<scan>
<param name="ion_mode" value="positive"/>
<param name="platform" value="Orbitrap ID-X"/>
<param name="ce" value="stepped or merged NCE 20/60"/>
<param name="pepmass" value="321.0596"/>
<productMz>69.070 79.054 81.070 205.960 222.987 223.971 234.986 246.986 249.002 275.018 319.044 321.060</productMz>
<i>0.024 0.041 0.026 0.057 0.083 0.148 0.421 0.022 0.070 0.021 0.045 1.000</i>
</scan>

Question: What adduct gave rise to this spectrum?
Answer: [M+H]+
Question: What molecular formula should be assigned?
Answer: C15H17BrN2O
Question: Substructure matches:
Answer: alcohol; benzene ring; pyridine; piperidine; aryl bromide
Question: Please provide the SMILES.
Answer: OCC1CCN(c2ccc3ccc(Br)cc3n2)CC1
